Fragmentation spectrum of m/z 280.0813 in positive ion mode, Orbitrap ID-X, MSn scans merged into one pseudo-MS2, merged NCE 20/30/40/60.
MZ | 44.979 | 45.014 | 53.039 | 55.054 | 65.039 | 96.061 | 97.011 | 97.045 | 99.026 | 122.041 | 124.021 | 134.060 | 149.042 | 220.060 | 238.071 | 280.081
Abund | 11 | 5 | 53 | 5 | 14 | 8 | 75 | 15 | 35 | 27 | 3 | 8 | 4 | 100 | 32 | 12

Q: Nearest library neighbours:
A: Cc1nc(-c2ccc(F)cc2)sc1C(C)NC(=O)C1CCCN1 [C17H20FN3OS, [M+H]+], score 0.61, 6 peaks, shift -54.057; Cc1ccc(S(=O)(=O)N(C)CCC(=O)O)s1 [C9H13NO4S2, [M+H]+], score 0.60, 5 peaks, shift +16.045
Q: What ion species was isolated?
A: [M+H-H2O]+
Q: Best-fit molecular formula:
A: C12H16BNO5S
Q: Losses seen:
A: C2H4O2 (acetic acid) to 220.060
Q: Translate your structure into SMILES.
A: O=C(O)CC1CCC(NC(=O)Cc2cccs2)B(O)O1
Q: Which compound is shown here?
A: Vaborbactam
